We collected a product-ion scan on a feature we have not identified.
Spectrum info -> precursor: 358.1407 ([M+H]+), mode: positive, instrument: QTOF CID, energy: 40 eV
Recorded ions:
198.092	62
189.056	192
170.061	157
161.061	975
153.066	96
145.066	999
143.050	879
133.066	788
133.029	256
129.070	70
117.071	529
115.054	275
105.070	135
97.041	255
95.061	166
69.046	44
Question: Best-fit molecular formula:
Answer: C18H19N3O5
Question: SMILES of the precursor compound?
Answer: Cc1noc(COC2CN(C(=O)C3(C)Cc4ccccc4C(=O)O3)C2)n1
